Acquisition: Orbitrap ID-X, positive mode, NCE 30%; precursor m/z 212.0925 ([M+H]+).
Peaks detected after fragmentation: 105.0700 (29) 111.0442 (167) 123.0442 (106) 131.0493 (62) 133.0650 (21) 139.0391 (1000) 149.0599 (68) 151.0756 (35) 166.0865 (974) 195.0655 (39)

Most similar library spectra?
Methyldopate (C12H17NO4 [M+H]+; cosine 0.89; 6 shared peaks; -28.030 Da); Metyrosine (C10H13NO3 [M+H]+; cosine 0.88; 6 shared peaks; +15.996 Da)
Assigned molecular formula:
C10H13NO4
Top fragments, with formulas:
166.0865 C9H12NO2+, 149.0599 C9H9O2+, 131.0493 C9H7O+, 123.0442 C7H7O2+, 111.0442 C6H7O2+
What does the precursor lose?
CH2O2 (formic acid (or H2O + CO)) to 166.0865
Translate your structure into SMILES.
CC(N)(Cc1ccc(O)c(O)c1)C(=O)O
Give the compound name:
methyldopa
